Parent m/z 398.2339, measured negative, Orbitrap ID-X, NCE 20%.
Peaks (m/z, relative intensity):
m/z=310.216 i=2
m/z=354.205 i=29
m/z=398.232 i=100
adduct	[M-H]-
formula	C24H33NO4
class	Organoheterocyclic compounds / Pyrrolines
smiles	CC=CC=CC1C=CC2CC(C)CCC2C1(C)C(O)=C1C(=O)NC(C(C)O)C1=O
name	Altersetin
